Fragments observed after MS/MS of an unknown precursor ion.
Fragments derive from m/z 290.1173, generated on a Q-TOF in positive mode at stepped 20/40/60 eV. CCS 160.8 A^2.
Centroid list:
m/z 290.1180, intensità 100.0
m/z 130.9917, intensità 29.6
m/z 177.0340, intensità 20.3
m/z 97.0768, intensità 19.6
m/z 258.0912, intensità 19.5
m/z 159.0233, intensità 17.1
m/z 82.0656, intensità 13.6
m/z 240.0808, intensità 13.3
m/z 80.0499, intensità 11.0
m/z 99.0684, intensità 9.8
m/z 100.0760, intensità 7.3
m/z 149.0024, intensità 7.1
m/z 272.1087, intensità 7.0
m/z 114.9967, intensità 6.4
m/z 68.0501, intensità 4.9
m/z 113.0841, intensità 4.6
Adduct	[M+H]+
Fragments	258.0912 C10H16N3O3S+, 240.0808 C10H14N3O2S+, 159.0233 C5H7N2O2S+, 130.9917 C3H3N2O2S+, 99.0684 C5H9NO+, 97.0768 C5H9N2+, 82.0656 C5H8N+, 80.0499 C5H6N+
Formula	C11H19N3O4S
Groups	alcohol, methoxy, sulfonamide, pyrrolidine, pyrazole
Smiles	CCn1nccc1S(=O)(=O)N1CC(OC)CC1CO
